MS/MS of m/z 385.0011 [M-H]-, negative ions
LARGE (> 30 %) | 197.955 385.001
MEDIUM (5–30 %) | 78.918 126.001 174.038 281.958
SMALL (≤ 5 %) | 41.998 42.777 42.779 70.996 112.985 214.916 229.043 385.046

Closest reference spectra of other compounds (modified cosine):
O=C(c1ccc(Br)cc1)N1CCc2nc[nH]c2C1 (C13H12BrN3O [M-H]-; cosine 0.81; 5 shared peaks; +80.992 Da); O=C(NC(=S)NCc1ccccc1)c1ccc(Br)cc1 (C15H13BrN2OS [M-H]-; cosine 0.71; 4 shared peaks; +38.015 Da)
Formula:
C18H15BrN2OS
Q: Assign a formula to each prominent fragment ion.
197.955 C7H5BrNO-, 174.038 C10H8NS-, 78.918 Br-
Can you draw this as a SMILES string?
Cc1nc(-c2ccccc2)sc1CNC(=O)c1cccc(Br)c1
Instrument:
Orbitrap ID-X
Collision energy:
NCE 20%
